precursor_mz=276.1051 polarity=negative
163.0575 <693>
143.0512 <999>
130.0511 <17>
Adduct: [M-H]-
Formula: C12H17F2NO4
Precursor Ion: C12H16F2NO4-
Groups: carboxylic acid; amide; morpholine
Smiles: O=C(O)C1COCCN1C(=O)C1CCC(F)(F)CC1
Name: 4-(4,4-difluorocyclohexanecarbonyl)morpholine-3-carboxylic acid
Instrument: Bruker timsTOF Pro 2
Collision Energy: 40 eV
Ccs: 161.1
